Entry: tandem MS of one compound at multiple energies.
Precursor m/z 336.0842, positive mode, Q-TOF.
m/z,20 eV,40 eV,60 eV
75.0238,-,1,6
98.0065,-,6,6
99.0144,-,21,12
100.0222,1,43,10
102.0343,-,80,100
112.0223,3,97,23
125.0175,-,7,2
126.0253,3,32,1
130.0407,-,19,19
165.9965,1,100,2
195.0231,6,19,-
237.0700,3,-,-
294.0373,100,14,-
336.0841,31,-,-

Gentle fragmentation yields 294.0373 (C12H12N3O2S2+) as the main ion, while stronger fragmentation makes 102.0343 (C7H4N+) the main ion.
Question: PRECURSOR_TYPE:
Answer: [M+H]+
Question: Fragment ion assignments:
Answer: 294.0373 C12H12N3O2S2+, 195.0231 C8H7N2O2S+, 165.9965 C7H4NO2S+, 126.0253 C5H6N2S+, 112.0223 C5H6NS+, 102.0343 C7H4N+, 100.0222 C4H6NS+, 99.0144 C4H5NS+
Question: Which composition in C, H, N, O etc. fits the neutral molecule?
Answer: C15H17N3O2S2
Question: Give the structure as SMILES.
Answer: O=S(=O)(c1ccc(C#N)cc1)N(CCc1nccs1)C(C)C
